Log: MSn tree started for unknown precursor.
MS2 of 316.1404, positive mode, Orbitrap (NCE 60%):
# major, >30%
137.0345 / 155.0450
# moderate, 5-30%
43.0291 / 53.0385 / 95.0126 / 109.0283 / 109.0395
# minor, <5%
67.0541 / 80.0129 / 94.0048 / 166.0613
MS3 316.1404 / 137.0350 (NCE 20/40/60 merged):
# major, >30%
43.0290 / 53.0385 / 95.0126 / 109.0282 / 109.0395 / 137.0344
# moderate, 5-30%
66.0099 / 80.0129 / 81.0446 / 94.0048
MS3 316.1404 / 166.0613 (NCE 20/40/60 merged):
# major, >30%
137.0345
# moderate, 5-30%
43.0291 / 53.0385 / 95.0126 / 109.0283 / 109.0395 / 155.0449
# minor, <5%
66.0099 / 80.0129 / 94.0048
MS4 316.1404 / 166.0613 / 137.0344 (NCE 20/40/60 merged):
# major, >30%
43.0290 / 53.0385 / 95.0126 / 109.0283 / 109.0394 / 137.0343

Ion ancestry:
C15H18N5O3+, minus C9H13N3O gives C6H5N2O2+
C15H18N5O3+, minus C8H10N2O gives C7H8N3O2+, minus CH3N gives C6H5N2O2+
1. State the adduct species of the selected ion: [M+H]+
2. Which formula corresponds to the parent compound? C15H17N5O3
3. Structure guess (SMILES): Cn1nc(C(=O)N2CCCC(Oc3cccnn3)C2)ccc1=O
